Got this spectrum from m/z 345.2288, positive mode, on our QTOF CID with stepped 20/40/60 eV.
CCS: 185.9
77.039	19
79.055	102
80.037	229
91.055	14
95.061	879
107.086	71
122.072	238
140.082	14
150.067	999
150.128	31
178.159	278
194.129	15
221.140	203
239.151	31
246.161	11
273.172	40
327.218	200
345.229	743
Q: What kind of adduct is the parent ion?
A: [M+H]+
Q: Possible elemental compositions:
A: C10H30FN8O2P (+0.5 ppm), C19H28N4O2 (+0.9 ppm), C16H32ClF3N2 (+2.6 ppm), C17H33N2O3P (-3.9 ppm), C13H30F2N4O4 (-5.8 ppm); 23 CHNOPSFCl formulas within 10 ppm
Q: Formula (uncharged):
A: C19H28N4O2
Q: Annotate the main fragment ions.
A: 221.140 C11H17N4O+; 178.159 C12H20N+; 150.067 C7H8N3O+; 122.072 C6H8N3+; 80.037 C4H4N2+
Q: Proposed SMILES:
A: O1C(C)(C)CN(C(=O)c2cnc(N(C)C)cn2)CC12CC1CCC2C1
